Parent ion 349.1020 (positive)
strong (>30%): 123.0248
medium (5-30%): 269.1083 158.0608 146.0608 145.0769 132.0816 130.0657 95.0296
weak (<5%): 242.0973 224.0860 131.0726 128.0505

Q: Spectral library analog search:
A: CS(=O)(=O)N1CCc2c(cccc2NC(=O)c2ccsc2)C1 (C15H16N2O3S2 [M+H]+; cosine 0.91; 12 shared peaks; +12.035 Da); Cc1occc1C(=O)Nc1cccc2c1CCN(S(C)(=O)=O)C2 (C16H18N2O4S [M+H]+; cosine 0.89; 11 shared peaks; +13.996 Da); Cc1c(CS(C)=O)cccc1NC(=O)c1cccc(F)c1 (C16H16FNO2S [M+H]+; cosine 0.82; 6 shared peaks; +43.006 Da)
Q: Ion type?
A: [M+H]+
Q: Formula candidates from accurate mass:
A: C17H17FN2O3S (+1.0 ppm), C13H20ClF3O5 (-1.2 ppm), C12H24Cl2FN2O2P (+3.1 ppm), C11H13N10O2P (-3.8 ppm), C13H16F3N4O2P (-4.5 ppm); 108 CHNOPSFCl formulas within 10 ppm
Q: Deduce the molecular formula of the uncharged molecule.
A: C17H17FN2O3S
Q: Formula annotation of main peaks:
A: 269.1083 C16H14FN2O+; 224.0860 C15H11FN+; 131.0726 C9H9N+; 123.0248 C7H4FO+; 95.0296 C6H4F+
Q: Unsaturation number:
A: 10
Q: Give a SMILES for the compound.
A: CS(=O)(=O)N1CCc2c(cccc2NC(=O)c2ccc(F)cc2)C1
Q: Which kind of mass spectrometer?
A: Bruker timsTOF Pro 2
Q: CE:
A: 40 eV
Q: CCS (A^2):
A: 175.5
